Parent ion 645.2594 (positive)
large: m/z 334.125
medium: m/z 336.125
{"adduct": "[2M+Na]+", "formula": "C16H22FNO2S", "instrument": "Bruker timsTOF Pro 2", "collision_energy": "20 eV", "ccs": "256.6"}
